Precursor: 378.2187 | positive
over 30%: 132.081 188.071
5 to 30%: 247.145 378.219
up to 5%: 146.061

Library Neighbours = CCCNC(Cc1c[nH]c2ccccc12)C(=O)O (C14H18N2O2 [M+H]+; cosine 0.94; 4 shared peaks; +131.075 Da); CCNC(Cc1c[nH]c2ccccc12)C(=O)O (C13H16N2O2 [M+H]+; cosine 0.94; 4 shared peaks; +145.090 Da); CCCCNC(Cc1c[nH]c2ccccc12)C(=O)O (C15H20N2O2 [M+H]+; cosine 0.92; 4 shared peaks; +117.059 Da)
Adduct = [M+H]+
Candidate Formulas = C23H27N3O2 (+2.9 ppm), C15H28F5N3O2 (+3.3 ppm), C18H25F2N7 (-6.7 ppm), C16H24FN9O (+7.0 ppm), C20H28F5N (-7.3 ppm); 42 CHNOPSFCl formulas within 10 ppm
Formula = C23H27N3O2
Fragments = 247.145 C14H19N2O2+; 188.071 C11H10NO2+; 146.061 C9H8NO+; 132.081 C9H10N+
Groups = amide, benzene ring, pyridine
Smiles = CC(=O)N1CCc2cc(C(=O)N(C(C)C)C3CCCc4cccnc43)ccc21
Instrument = Bruker timsTOF Pro 2
Collision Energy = 20 eV
Ccs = 197.8
